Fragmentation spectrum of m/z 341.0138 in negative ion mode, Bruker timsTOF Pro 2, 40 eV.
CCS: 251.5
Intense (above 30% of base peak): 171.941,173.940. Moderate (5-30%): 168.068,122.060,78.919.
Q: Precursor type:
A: [M-H]-
Q: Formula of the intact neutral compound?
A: C13H15BrN2O4
Q: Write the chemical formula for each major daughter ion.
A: 171.941 C5H3BrNO-; 168.068 C8H10NO3-; 122.060 C7H8NO-
Q: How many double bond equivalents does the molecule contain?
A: 7
Q: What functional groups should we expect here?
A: carboxylic acid, amide, pyridine, pyrrolidine, aryl bromide
Q: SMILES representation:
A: O=C(O)C1CCCN1C(=O)CCn1cc(Br)ccc1=O
